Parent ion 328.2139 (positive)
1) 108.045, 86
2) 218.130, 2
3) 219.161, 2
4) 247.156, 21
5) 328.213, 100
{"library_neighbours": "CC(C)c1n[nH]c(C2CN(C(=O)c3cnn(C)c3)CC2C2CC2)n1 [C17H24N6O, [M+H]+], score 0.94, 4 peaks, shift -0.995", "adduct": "[M+H]+", "formula": "C18H25N5O", "fragments": "247.156 C13H19N4O+; 108.045 C6H6NO+", "rdbe": "9", "smiles": "CC(C)c1n[nH]c(C2CN(C(=O)c3ccn(C)c3)CC2C2CC2)n1", "instrument": "Bruker timsTOF Pro 2", "collision_energy": "20 eV", "ccs": "180.9"}
